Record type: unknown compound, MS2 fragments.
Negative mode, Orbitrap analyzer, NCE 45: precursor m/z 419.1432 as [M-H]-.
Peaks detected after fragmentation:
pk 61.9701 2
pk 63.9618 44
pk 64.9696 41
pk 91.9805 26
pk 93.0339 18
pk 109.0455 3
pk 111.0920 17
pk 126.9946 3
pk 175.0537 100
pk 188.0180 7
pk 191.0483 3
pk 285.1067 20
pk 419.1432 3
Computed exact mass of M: 420.1519. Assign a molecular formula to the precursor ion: C21H24FN2O4S-. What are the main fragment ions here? 91.9805 CH2NO2S-; 64.9696 HO2S-; 63.9618 O2S-. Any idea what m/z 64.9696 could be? HO2S-. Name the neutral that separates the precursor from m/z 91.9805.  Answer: C20H22FNO2. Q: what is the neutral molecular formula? C21H25FN2O4S. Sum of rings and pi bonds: 10. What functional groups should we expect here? amide; sulfonamide; benzene ring; piperidine; aryl fluoride. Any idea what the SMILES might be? c1(CS(=O)(=O)NCC2CCN(C(=O)COc3ccccc3)CC2)cccc(F)c1.
